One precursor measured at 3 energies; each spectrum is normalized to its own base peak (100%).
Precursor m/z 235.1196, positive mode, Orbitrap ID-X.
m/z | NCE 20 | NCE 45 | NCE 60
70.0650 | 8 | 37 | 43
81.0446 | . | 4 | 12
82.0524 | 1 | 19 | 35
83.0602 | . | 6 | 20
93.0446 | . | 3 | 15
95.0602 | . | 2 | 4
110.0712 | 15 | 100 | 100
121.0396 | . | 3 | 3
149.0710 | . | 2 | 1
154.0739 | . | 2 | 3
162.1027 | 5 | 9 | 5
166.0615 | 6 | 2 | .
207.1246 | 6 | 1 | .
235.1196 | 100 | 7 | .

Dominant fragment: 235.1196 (C11H15N4O2+) at low energy, 110.0712 (C5H8N3+) at high energy.
Which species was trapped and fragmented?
[M+H]+
Top-ranked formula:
C11H14N4O2
Candidate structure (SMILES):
O=C1NC(Cc2cnc[nH]2)C(=O)N2CCCC12
Name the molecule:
Cyclo(his-pro)
